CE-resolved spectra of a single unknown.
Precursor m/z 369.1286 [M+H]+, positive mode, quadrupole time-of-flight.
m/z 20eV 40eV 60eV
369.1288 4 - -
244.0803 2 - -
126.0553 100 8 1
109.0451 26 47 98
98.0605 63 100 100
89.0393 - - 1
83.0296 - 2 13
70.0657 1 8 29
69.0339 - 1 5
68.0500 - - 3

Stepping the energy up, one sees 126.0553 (C6H8NO2+) lose its lead to 98.0605 (C5H8NO+).
Which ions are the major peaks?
126.0553 C6H8NO2+, 109.0451 C7H6F+, 98.0605 C5H8NO+, 70.0657 C4H8N+
Formula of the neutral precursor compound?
C17H21FN2O4S
Tentative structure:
C1CCN(CC(=O)N(Cc2ccccc2F)C2CCS(=O)(=O)C2)C1=O
